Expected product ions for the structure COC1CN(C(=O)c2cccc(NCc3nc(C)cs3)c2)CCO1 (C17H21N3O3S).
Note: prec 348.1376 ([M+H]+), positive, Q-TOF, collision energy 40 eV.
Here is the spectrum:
92.0500 13
100.0218 14
101.1075 28
112.0220 100
113.0058 14
120.0449 28
162.0377 13
162.9691 9
170.0846 9
203.0644 44
231.0592 82
